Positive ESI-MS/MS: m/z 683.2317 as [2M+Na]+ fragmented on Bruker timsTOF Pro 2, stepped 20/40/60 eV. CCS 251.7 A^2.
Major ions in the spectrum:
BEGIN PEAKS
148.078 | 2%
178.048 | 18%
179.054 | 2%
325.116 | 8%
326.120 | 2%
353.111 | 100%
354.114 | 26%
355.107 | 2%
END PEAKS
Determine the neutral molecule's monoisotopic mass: 330.1216. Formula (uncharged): C17H18N2O5. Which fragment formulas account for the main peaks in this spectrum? 353.111 C17H18N2NaO5+, 325.116 C16H18N2NaO4+. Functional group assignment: carboxylic acid; amide; benzene ring. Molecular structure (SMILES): CC(C)c1cc(C(=O)N2CCOc3ccccc3C2C(=O)O)on1.
